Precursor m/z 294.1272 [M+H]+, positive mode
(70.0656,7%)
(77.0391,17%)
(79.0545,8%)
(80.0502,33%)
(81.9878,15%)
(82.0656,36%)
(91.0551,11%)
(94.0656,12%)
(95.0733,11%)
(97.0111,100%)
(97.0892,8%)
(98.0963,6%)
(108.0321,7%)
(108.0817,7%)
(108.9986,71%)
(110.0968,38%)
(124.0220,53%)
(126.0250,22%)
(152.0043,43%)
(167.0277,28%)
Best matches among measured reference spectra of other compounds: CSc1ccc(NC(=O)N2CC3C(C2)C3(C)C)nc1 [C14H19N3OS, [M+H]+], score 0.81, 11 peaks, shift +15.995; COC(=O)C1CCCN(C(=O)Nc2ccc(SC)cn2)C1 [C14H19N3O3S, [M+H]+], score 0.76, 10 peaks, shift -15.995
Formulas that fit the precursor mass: C8H18F3N3O5 (+0.2 ppm), C14H19N3O2S (+0.4 ppm), C16H20ClNO2 (+5.7 ppm), C6H15F4N7O2 (-8.2 ppm); 28 CHNOPSFCl formulas within 10 ppm
Molecular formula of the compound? C14H19N3O2S
Groups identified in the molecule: alcohol; urea; thioether; pyridine; piperidine
What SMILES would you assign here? CSc1ccc(NC(=O)N2CCCC3CC32CO)nc1
MS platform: Bruker timsTOF Pro 2
Collision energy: 60 eV
Collision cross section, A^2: 168.3
